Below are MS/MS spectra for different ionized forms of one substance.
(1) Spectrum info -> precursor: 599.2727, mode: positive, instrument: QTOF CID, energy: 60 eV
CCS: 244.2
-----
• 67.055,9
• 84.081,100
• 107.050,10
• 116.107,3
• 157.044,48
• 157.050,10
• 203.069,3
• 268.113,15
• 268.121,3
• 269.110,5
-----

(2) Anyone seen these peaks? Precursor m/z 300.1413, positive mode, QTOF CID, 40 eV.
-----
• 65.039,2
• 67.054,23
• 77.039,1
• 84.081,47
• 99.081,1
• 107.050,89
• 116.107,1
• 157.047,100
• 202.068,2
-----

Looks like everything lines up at 299.1327 from 599.2727 as [2M+H]+, 299.1340 from 300.1413 as [M+H]+ neutral.
1. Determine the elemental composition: C15H19F2NO3
2. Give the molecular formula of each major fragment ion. from the [2M+H]+ precursor, 116.107 C6H14NO+, 84.081 C5H10N+, 67.055 C5H7+
3. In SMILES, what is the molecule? COCC1CCC1NC(=O)Cc1ccc(OC(F)F)cc1
